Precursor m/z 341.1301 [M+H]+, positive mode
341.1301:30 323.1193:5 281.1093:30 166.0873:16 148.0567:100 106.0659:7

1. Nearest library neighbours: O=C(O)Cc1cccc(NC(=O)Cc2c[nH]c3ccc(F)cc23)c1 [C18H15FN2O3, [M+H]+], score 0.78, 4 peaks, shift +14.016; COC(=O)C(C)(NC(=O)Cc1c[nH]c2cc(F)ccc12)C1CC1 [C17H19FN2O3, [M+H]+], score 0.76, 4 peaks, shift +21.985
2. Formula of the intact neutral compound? C19H17FN2O3
3. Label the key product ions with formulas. 323.1193 C19H16FN2O2+, 281.1093 C17H14FN2O+, 148.0567 C9H7FN+
4. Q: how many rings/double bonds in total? 12
5. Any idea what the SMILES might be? O=C(O)CCc1ccc(NC(=O)Cc2c[nH]c3ccc(F)cc23)cc1
6. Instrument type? Bruker timsTOF Pro 2
7. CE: 20 eV
8. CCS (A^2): 185.8
